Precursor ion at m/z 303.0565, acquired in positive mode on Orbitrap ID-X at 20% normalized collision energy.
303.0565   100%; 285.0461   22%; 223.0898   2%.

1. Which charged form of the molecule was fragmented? [M+H]+
2. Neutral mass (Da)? 302.0490
3. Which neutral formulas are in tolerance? C11H15N2O4PS (+0.7 ppm), C10H9ClF2N6O (-0.7 ppm), C19H11O2P (-1.5 ppm), C13H10F4N2S (-2.8 ppm), C8H13F3N4OS2 (+3.1 ppm); 33 CHNOPSFCl formulas within 5 ppm
4. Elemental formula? C11H15N2O4PS
5. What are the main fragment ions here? 285.0461 C11H14N2O3PS+
6. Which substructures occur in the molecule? furan, thiazole
7. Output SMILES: P(=O)(O)(O)c1ccc(-c2nc(N)sc2CC(C)C)o1
